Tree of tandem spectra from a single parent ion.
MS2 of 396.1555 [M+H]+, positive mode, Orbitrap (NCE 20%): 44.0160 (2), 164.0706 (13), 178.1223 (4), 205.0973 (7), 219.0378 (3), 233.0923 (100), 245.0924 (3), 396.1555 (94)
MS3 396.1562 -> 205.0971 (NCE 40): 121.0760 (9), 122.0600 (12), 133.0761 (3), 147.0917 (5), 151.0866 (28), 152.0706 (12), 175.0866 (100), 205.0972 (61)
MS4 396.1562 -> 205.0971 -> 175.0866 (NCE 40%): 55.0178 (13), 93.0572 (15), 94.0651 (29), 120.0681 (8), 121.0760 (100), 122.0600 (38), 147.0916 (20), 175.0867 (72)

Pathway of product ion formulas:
C21H22N3O5+ -(C10H9NO3)-> C11H13N2O2+ -(CH2O)-> C10H11N2O+
- Molecular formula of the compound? C21H21N3O5
- Resolved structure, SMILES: O=C(Nc1cnc2c(c1)COCC2)C1CC(=O)N(c2ccc3c(c2)OCCO3)C1
